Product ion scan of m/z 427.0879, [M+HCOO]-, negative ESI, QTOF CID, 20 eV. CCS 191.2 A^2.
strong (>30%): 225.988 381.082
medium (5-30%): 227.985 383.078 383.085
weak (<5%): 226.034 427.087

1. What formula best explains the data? C17H23BrN2O3
2. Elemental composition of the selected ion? C18H24BrN2O5-
3. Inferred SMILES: O=C(NC1CCCC1CCO)N1CCOc2cc(Br)ccc2C1
